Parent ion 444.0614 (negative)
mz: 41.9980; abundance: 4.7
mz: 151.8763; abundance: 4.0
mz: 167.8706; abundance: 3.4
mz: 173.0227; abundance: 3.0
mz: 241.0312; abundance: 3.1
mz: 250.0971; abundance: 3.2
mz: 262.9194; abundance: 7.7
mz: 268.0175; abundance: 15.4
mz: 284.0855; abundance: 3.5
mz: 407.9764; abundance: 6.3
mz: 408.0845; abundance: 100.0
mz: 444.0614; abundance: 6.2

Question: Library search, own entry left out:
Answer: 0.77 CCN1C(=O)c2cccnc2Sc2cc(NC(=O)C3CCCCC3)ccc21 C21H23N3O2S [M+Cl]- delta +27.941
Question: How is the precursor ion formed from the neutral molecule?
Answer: [M+Cl]-
Question: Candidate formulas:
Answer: C21H19N3O2S2 (+0.3 ppm), C15H24ClF4NOS2 (-1.0 ppm), C18H20NO8P (-1.6 ppm); 103 CHNOPSFCl formulas within 5 ppm
Question: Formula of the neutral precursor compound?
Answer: C21H19N3O2S2
Question: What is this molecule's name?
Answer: N-(6-isopropyl-5-oxo-5,6-dihydropyrido[2,3-b][1,5]benzothiazepin-9-yl)-2-(3-thienyl)acetamide
Question: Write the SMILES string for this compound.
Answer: CC(C)N1C(=O)c2cccnc2Sc2cc(NC(=O)Cc3ccsc3)ccc21
Question: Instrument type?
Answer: Orbitrap ID-X, MSn scans merged into one pseudo-MS2
Question: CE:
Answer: NCE 15/20/40/60 merged
